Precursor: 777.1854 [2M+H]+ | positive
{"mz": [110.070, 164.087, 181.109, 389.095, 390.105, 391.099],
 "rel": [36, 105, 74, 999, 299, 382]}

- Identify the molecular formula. C18H21BrN4O
- Output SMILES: c1(Br)ccccc1C1(CNC(=O)C2CCc3nnc(C)n3C2)CC1
- Putative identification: N-{[1-(2-bromophenyl)cyclopropyl]methyl}-3-methyl-5H,6H,7H,8H-[1,2,4]triazolo[4,3-a]pyridine-6-carboxamide
- MS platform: Bruker timsTOF Pro 2
- CE: 60 eV
- CCS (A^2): 264.8
